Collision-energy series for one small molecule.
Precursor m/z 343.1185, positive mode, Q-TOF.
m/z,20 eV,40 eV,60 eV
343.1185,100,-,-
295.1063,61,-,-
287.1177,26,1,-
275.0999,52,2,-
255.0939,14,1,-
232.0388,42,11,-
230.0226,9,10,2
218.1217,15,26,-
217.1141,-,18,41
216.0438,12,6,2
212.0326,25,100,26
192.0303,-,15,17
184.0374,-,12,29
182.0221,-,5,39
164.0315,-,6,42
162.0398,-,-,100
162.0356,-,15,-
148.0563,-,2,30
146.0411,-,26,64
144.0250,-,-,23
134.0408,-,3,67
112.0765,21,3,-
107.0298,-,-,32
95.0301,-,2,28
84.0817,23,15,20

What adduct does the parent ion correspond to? [M+H]+. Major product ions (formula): 112.0765 C6H10NO+; 84.0817 C5H10N+. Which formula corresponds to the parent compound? C15H14F4N4O. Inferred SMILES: O=C(c1nnn(-c2ccc(F)cc2)c1C(F)(F)F)N1CCCCC1.
